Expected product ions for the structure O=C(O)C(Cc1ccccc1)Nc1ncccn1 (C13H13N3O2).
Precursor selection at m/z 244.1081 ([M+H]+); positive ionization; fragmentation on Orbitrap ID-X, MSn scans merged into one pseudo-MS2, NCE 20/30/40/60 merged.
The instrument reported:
m/z (Th) | Int. | Annotation
96.055 | 7 | C4H6N3+
103.054 | 21 | C8H7+
115.054 | 9 | C9H7+
128.049 | 9 | C9H6N+
169.076 | 33 | 
181.076 | 16 | C12H9N2+
198.102 | 100 | C12H12N3+
244.108 | 8 | C13H14N3O2+
